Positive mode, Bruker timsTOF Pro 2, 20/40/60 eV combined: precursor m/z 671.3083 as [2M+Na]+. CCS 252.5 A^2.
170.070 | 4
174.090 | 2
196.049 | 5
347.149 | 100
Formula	C18H20N4O2
Fragments	196.049 C9H7N3NaO+
Smiles	COC(CNC(=O)NCc1cn2ccccc2n1)c1ccccc1
